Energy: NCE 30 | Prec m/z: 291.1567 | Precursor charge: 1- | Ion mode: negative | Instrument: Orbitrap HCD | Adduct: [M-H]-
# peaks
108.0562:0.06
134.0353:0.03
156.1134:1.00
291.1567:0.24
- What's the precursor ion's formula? C13H19N6O2-
- Which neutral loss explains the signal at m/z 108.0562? C8H13N3O2
- Formula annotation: C13H20N6O2
- Rings/DBs: 7
- SMILES: CNC(=O)CN1CCN(C(=O)Nc2ccnnc2C)CC1
